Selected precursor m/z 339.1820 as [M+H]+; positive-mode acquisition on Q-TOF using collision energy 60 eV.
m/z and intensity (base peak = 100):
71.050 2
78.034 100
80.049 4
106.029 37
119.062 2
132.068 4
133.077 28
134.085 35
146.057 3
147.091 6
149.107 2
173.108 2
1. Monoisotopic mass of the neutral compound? 338.1743
2. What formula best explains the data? C19H22N4O2
3. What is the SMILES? CN1CCN(C(=O)CCCNC(=O)c2cccnc2)c2ccccc21
